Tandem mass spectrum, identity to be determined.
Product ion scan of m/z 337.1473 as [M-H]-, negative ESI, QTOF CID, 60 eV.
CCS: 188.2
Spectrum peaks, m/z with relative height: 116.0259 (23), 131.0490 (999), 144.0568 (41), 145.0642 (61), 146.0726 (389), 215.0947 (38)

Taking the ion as [M-H]-, the neutral mass is 337.1473 + 1.0073 = 338.1546 Da.
Formula: C19H19FN4O, +0.8 ppm, RDBE 12 (one of 49 candidates at 10 ppm).
Major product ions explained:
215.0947 C11H11N4O-, loss of C8H7F
146.0726 C8H8N3-, loss of C11H10FNO
144.0568 C8H6N3-, loss of C11H12FNO
Cleaved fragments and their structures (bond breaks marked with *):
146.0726 *c1ccnc2[nH]c(CC)nc12
144.0568 *c1ccnc2[nH]c(CC)nc12
Identified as 2-ethyl-N-[(1r,3r)-3-(2-fluorophenyl)cyclobutyl]-3H-imidazo[4,5-b]pyridine-7-carboxamide (C19H19FN4O); SMILES: CCc1nc2c(C(=O)NC3CC(c4ccccc4F)C3)ccnc2[nH]1
